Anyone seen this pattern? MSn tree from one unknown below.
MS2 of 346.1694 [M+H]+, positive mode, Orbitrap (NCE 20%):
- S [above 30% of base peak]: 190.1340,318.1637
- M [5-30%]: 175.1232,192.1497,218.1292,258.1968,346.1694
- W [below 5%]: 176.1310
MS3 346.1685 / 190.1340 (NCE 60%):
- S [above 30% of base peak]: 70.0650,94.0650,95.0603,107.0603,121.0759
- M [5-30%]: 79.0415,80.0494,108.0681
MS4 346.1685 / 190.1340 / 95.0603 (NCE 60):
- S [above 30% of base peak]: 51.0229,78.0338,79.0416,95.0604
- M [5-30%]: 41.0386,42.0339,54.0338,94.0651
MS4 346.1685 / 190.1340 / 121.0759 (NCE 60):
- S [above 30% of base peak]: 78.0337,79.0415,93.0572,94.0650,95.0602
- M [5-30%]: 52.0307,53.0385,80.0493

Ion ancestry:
C17H24N5OS+, minus C6H8N2OS gives C11H16N3+, minus C6H9N gives C5H7N2+
C17H24N5OS+, minus C6H8N2OS gives C11H16N3+, minus C4H7N gives C7H9N2+
formula	C17H23N5OS
smiles	CCCc1nnsc1C(=O)NCC1CCN(c2ccncc2)CC1
